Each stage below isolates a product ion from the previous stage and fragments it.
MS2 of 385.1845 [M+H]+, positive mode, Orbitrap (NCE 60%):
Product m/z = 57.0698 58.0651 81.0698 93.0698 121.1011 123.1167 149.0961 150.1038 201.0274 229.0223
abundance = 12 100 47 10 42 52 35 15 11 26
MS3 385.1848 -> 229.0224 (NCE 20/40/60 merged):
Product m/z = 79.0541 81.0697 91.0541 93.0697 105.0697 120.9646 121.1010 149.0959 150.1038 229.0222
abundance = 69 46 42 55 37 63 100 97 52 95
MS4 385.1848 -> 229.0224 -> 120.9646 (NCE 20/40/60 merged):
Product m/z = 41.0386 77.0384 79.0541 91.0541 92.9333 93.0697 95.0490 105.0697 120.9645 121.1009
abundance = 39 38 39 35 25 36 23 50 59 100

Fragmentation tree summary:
C19H34BrN2O+ -(C9H20N2)-> C10H14BrO+ -(C7H8O)-> C3H6Br+
What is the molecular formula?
C19H33BrN2O
Inferred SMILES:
CC1(C)CC(NC(=O)C23CCC(C)(C2Br)C3(C)C)CC(C)(C)N1
